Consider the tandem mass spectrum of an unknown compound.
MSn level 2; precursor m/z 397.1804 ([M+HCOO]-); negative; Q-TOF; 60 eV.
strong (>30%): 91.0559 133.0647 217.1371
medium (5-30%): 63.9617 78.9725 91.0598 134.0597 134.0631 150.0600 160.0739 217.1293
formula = C18H28N2O3S
smiles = CC(C)(C)CS(=O)(=O)N1CCC(NC(=O)c2ccccc2C)CC1
name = N-[1-(2,2-dimethylpropanesulfonyl)piperidin-4-yl]-2-methylbenzamide
